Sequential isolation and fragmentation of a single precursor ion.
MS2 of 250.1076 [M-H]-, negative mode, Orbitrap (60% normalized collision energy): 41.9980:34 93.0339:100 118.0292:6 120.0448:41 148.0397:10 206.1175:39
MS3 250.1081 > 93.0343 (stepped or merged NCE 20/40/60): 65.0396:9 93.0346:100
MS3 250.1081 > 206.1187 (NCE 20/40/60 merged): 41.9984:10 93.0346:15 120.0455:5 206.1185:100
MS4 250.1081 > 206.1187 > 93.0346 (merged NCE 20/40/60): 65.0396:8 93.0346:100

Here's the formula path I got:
C13H16NO4- -(C7H11NO3)-> C6H5O-
C13H16NO4- -(CO2)-> C12H16NO2- -(C6H11NO)-> C6H5O-
Neutral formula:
C13H17NO4
Deduced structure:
CC(C)(C)C(=O)NC(C(=O)O)c1ccc(O)cc1
